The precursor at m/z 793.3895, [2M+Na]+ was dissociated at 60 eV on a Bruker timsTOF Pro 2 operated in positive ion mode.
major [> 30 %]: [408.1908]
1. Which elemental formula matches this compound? C21H27N3O4
2. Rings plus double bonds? 10
